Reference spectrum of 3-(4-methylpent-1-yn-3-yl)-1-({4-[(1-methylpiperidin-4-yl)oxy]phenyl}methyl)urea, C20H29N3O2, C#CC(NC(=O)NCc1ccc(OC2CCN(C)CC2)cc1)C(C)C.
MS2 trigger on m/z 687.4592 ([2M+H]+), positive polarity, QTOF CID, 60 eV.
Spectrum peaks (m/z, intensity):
#1 98.0969 (82) <C6H12N+>
#2 192.1391 (24) <C12H18NO+>
#3 247.1450 (10) <C14H19N2O2+>
#4 344.2336 (100) <C20H30N3O2+>
CCS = 267.3
